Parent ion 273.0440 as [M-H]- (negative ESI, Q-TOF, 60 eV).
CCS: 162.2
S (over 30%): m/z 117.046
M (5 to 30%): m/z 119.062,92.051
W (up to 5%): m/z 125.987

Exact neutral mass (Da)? 274.0509. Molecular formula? C14H11ClN2O2. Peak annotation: 119.062 C7H7N2-, 117.046 C7H5N2-, 92.051 C6H6N-. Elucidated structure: O=C(c1ccc(O)c(Cl)c1)N1CCc2cnccc21. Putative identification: 2-chloro-4-{1H,2H,3H-pyrrolo[3,2-c]pyridine-1-carbonyl}phenol.
